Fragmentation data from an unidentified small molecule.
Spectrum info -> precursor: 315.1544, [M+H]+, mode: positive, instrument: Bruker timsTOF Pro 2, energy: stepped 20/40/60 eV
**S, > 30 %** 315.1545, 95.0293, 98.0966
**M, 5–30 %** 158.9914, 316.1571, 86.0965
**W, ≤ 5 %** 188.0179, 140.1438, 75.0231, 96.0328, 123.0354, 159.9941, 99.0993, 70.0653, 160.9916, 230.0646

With [M+H]+ as the ion type, we get M = 315.1544 - 1.0073 = 314.1471.
Candidate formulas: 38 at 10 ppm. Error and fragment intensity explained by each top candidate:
C13H17F3N6 +1.4 ppm, 63%
C15H23FN2O2S +2.2 ppm, 83%
C15H26N2OS2 -4.9 ppm, 59%
C18H22N2OS +5.9 ppm, 83%
C15H20F2N2O3 +9.3 ppm, 62%
Fragments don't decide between C15H23FN2O2S and C18H22N2OS here. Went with C15H23FN2O2S (+2.2 ppm, RDBE 5).
Interpretation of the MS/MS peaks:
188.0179 C7H7FNO2S+, loss of C8H17N
158.9914 C6H4FO2S+, loss of C9H20N2
140.1438 C9H18N+, loss of C6H6FNO2S
98.0966 C6H12N+, loss of C9H12FNO2S
95.0293 C6H4F+, loss of C9H20N2O2S
86.0965 C5H12N+, loss of C10H12FNO2S
75.0231 C6H3+, loss of C9H21FN2O2S
So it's CC(CNS(=O)(=O)c1ccc(F)cc1)CN1CCCCC1, which fits C15H23FN2O2S.
